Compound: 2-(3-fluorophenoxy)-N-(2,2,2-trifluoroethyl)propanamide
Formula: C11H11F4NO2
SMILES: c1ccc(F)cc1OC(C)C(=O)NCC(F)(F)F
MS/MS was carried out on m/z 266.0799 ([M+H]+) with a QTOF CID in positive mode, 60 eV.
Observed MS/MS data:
74.015  13 (C6H2+); 75.023  43 (C6H3+); 95.029  100 (C6H4F+); 101.039  11 (C8H5+); 106.010  31 (C3H2F2NO+)
106.047  14 (C4H6F2N+); 109.045  29 (C7H6F+); 126.053  7 (C4H7F3N+)
CCS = 153.7
